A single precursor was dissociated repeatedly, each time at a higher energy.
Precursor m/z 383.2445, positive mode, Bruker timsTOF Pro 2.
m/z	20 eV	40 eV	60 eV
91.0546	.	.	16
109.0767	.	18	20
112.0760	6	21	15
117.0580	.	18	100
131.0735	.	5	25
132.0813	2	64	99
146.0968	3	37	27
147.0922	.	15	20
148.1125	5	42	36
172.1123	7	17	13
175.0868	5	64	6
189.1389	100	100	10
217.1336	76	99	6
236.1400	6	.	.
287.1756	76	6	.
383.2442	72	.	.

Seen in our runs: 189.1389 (C12H17N2+) tops the low-energy scan, 117.0580 (C8H7N+) tops the high-energy scan.
adduct: [M+H]+
fragments: 287.1756 C17H23N2O2+, 217.1336 C13H17N2O+, 189.1389 C12H17N2+, 175.0868 C10H11N2O+, 172.1123 C12H14N+, 148.1125 C10H14N+, 147.0922 C9H11N2+, 146.0968 C10H12N+
formula: C22H30N4O2
smiles: CCn1cc(C2OCCC2C(=O)N2CCN(C(C)C)c3ccccc3C2)cn1
